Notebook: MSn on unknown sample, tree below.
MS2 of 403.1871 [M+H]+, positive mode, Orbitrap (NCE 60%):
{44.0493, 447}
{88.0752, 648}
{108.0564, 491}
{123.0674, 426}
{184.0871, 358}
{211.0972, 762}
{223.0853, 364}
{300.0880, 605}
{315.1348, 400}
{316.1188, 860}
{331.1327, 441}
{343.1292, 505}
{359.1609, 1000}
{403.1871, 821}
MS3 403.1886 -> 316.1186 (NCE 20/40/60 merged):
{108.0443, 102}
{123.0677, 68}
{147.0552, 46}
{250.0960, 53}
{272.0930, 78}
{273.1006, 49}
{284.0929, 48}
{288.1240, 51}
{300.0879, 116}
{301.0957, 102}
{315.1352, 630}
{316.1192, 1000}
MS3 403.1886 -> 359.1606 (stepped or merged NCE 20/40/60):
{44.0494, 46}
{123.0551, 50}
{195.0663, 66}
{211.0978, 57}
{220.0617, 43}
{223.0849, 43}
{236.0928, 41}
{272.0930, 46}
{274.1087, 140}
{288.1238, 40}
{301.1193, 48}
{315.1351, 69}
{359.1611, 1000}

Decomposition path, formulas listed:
C22H23N6O2+ -(C4H9NO)-> C18H14N5O+
C22H23N6O2+ -(C2H4O)-> C20H19N6O+
1. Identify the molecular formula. C22H22N6O2
2. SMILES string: COc1ccc(Nc2nc(N3CCOCC3)c3cnn(-c4ccccc4)c3n2)cc1
